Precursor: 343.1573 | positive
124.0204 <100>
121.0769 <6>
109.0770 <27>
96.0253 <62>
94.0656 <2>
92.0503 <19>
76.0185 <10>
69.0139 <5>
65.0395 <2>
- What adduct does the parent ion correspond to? [M+H]+
- What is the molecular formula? C18H19FN4O2
- Fragment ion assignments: 124.0204 C6H3FNO+; 96.0253 C5H3FN+; 76.0185 C5H2N+
- Structure, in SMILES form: Cc1ccc(NC(=O)C2CCCN(C(=O)c3ccncc3F)C2)nc1
- Instrument: Bruker timsTOF Pro 2
- Energy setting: 60 eV
- CCS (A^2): 177.1
